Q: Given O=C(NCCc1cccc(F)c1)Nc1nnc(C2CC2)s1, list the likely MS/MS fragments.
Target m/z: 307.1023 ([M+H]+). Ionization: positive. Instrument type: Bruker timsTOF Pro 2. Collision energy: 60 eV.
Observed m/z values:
mass/charge:
68.0498 69.0091 75.0018 77.0391 80.0503 83.0608 84.9859 85.0112 85.9697 100.0224 103.0547 114.0127 123.0611 125.0178 142.0441 168.0236
height:
96 69 999 73 43 72 117 107 70 695 185 63 46 219 600 121
ion:
- [C2HN2O+] - [C6H5+] - - [C2HN2S+] - - - [C8H7+] - [C8H8F+] - - -
